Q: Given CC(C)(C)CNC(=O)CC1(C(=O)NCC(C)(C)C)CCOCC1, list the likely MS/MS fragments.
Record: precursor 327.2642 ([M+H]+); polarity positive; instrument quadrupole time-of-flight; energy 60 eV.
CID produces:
| Peak m/z | norm. int. |
| ---: | ---: |
| 69.0708 | 9 |
| 70.0660 | 4 |
| 71.0867 | 18 |
| 77.0398 | 15 |
| 79.0552 | 60 |
| 80.0499 | 2 |
| 81.0706 | 100 |
| 82.0660 | 14 |
| 83.0503 | 9 |
| 95.0498 | 2 |
| 97.0654 | 5 |
| 98.0611 | 3 |
| 107.0500 | 9 |
| 108.0451 | 3 |
| 112.0759 | 13 |
| 124.0763 | 6 |
| 125.0609 | 4 |
| 170.0812 | 2 |
| 182.1543 | 6 |
CCS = 187.9
